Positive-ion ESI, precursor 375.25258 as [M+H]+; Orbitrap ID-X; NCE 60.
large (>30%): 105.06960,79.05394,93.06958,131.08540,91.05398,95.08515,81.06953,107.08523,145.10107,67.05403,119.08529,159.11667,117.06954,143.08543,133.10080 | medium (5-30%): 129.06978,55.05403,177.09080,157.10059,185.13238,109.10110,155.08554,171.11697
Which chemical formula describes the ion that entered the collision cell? C23H35O4+
Which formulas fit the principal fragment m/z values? 131.08540 C10H11+, 105.06960 C8H9+, 93.06958 C7H9+, 91.05398 C7H7+, 79.05394 C6H7+
Give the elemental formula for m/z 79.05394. C6H7+
The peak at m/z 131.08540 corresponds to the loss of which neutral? C13H24O4
Formula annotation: C23H34O4
What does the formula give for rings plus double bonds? 7
What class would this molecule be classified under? Steroid lactones
Which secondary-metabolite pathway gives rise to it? Terpenoids > Steroids
Report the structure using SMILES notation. CC12CCC(O)CC1CCC1C2CCC2(C)C(C3=CC(=O)OC3)CCC12O
Any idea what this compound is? Uzarigenin
Which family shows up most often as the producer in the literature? Apocynaceae
